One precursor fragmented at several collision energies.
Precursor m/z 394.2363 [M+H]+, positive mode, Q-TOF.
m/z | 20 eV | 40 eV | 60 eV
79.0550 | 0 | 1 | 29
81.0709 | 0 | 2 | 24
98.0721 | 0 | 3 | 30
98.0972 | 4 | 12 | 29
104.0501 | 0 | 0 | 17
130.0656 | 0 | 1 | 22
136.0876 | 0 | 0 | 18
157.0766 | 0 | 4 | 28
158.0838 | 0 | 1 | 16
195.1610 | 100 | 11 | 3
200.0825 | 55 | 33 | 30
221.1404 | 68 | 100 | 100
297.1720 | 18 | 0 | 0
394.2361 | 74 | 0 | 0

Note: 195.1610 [C10H19N4+] is the top peak at low CE, replaced by 221.1404 [C11H17N4O+] once the energy is high.
fragments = 297.1720 C17H21N4O+; 221.1404 C11H17N4O+; 200.0825 C11H10N3O+; 195.1610 C10H19N4+; 158.0838 C10H10N2+; 157.0766 C10H9N2+; 136.0876 C7H10N3+; 104.0501 C7H6N+
formula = C21H27N7O
smiles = Cc1nc(C)n(CC2CCCN(C(=O)Nc3cn(-c4ccccc4)nc3C)C2)n1
